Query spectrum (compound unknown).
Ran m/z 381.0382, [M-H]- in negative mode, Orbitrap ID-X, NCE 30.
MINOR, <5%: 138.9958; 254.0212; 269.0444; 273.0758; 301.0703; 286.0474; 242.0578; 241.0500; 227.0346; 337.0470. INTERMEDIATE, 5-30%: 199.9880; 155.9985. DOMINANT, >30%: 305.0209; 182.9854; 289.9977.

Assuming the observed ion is [M-H]-, M is 381.0382 + 1.0073 = 382.0455 Da.
Formula: C17H15ClO8, -0.2 ppm, RDBE 10 (one of 105 candidates at 5 ppm).
Annotated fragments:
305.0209 C15H10ClO5-, loss of C2H4O3
289.9977 C14H7ClO5-, loss of C3H7O3
254.0212 C14H6O5-, loss of C3H8ClO3
199.9880 C8H5ClO4-, loss of C9H9O4
182.9854 C8H4ClO3-, loss of C9H10O5
155.9985 C7H5ClO2-, loss of C10H9O6
138.9958 C7H4ClO-, loss of C10H10O7
Candidate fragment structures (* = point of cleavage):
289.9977 *c1cc(O)cc(*)c1Oc1c(Cl)c(C)cc(O)c1C(=O)O
199.9880 *Oc1c(Cl)c(C)cc(O)c1C(=O)O
182.9854 *c1c(Cl)c(C)cc(O)c1C(=O)O
155.9985 *Oc1c(*)c(O)cc(C)c1Cl
The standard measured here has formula C17H15ClO8 and structure COC(=O)c1cc(O)cc(OC)c1Oc1c(Cl)c(C)cc(O)c1C(=O)O.
Is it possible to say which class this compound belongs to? Benzene and substituted derivatives / Diphenylethers
